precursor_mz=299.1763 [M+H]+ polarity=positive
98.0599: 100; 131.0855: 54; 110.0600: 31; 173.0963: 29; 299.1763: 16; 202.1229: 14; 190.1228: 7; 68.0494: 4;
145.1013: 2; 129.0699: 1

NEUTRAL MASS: 298.1681
CANDIDATE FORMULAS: C10H24ClFN6O (+2.0 ppm), C16H27O3P (-2.5 ppm), C9H24FN6O2P (+2.6 ppm), C18H22N2O2 (+3.0 ppm); 12 CHNOPSFCl formulas within 5 ppm
FORMULA: C18H22N2O2
SMILES: Cc1noc(C)c1CNC(=O)CC1CCCc2ccccc21
INSTRUMENT: Orbitrap ID-X
COLLISION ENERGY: 20% (normalized)
